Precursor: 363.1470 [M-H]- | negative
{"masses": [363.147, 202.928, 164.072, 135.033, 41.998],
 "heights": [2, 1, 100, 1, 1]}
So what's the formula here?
C20H20N4O3
Functional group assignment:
ester; urea; benzene ring; pyrazole
Can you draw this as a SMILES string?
CCOC(=O)c1ccc(NC(=O)NCc2ccc(-n3cccn3)cc2)cc1
MS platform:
Orbitrap ID-X
CE:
NCE 20%
